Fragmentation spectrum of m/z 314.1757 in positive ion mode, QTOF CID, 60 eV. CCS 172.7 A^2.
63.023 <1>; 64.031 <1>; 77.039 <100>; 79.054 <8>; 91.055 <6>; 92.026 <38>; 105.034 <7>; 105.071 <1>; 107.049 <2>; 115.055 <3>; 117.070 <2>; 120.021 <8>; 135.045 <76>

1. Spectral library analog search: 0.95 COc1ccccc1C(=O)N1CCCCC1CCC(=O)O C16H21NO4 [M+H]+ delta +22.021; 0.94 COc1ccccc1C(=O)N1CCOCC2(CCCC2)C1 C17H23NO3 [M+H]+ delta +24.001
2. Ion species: [M+H]+
3. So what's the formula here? C19H23NO3
4. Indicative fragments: 135.045 = methylenedioxybenzyl or methoxybenzoyl, 105.034 = benzoyl, 91.055 = benzyl/tropylium, 77.039 = phenyl
5. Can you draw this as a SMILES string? COc1ccccc1C(=O)NCC(C)(CO)Cc1ccccc1
